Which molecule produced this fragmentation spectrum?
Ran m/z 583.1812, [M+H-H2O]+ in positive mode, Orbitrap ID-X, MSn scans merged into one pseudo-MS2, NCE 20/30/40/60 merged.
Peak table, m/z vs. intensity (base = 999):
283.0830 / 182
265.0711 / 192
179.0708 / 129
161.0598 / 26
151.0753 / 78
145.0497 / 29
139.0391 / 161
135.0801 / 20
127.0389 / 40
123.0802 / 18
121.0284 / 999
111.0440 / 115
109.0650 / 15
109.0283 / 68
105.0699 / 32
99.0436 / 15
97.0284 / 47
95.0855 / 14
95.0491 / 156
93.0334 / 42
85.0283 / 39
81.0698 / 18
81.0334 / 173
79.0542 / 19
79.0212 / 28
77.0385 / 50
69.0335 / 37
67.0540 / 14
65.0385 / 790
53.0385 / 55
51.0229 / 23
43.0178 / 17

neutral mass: 600.1843
precursor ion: C30H31O12+
formula: C30H32O13
rdbe: 15
class: Lipids and lipid-like molecules > Prenol lipids
groups: ester, phenol, alcohol, glycoside, benzene ring
name: mudanpioside C
smiles: CC12CC3(O)OC(O1)C1(COC(=O)c4ccccc4)C3CC21OC1OC(COC(=O)c2ccc(O)cc2)C(O)C(O)C1O
reported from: Paeonia suffruticosa, Paeonia lactiflora
